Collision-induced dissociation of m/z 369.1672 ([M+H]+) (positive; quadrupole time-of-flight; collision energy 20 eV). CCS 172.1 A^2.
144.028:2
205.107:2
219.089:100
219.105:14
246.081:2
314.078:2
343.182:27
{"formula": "C18H20N6O3", "smiles": "CCN(CC(=O)Nc1ccc(NC(C)=O)cc1)c1ncnc2onc(C)c12"}
